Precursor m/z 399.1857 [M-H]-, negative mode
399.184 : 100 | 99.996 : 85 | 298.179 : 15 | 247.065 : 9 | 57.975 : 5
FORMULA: C21H28N4O2S
SMILES: CC(C)C1CCC(C(=O)NC(Cc2ccccc2)C(=O)Nc2nncs2)CC1
INSTRUMENT: Orbitrap ID-X
COLLISION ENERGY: 20% (normalized)
